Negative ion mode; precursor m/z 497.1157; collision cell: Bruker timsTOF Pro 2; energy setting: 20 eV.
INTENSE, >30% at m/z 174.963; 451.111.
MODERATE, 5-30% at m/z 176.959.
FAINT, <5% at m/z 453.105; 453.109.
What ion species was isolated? [M+HCOO]-. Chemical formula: C21H25ClN2O5S. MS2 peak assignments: 451.111 C21H24ClN2O5S-; 174.963 C6H4ClO2S-. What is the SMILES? c1cc(S(=O)(=O)N(C)c2ccc(OCC(=O)NC3CCC(O)CC3)cc2)ccc1Cl.
